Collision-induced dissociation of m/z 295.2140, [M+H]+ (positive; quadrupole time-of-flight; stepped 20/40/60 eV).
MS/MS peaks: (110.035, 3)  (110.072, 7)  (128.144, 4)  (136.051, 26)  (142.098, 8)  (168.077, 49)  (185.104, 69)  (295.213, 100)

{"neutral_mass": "294.2056", "precursor_ion": "C15H27N4O2+", "formula": "C15H26N4O2", "rdbe": "5", "smiles": "C(Cn1ccc(NC(=O)NC2CCC(C)(C)CC2)n1)OC"}
